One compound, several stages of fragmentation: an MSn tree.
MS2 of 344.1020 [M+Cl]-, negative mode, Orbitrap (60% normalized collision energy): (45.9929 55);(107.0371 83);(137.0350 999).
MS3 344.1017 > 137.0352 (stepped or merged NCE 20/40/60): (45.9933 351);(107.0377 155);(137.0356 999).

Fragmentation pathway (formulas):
C14H19ClN3O5- -(C8H14ClNO3)-> C6H5N2O2-
Question: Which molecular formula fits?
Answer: C14H19N3O5
Question: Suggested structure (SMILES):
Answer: O=C(CCN1CC(O)CC1CO)Nc1ccccc1[N+](=O)[O-]
